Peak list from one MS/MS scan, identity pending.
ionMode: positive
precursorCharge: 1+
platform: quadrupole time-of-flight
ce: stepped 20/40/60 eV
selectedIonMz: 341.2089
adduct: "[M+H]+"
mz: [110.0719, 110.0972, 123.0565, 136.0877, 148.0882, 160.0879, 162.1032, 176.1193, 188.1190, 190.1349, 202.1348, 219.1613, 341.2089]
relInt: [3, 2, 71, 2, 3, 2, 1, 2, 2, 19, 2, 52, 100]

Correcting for [M+H]+, the parent compound comes out at 341.2089 - 1.0073 = 340.2016 Da.
formula_candidates=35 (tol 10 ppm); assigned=C18H24N6O; error=+1.4 ppm; rdbe=10
With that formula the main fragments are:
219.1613 C12H19N4+, loss of C6H6N2O
190.1349 C11H16N3+, loss of C7H9N3O
148.0882 C8H10N3+, loss of C10H15N3O
123.0565 C6H7N2O+, loss of C12H18N4
110.0719 C5H8N3+, loss of C13H17N3O
Formula C18H24N6O - structure [nH]1nc(C(=O)N2CC(c3nc(C4CC4)n[nH]3)C(C3CC3)C2)c(C)c1C.
